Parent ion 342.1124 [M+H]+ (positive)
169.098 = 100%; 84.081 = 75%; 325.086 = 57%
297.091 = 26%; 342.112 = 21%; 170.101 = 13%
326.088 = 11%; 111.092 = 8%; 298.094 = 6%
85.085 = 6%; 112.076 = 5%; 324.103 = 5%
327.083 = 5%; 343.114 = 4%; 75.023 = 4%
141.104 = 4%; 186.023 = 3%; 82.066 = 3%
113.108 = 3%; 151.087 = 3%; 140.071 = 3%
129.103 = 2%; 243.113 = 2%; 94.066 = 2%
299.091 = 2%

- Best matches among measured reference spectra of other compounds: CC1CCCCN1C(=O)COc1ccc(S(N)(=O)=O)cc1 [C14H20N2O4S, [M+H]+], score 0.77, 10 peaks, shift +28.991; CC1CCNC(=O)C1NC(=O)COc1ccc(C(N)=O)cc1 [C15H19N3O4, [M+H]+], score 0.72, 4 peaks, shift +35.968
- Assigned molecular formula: C14H19N3O5S
- Proposed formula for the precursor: C14H20N3O5S+
- Assigned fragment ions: 325.086 C14H17N2O5S+; 169.098 C8H13N2O2+; 84.081 C5H10N+
- Inferred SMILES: C1CCCNC(=O)C1NC(=O)COc1ccc(S(N)(=O)=O)cc1
- MS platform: Bruker timsTOF Pro 2
- Which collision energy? 20/40/60 eV combined
- Collision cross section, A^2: 171.0
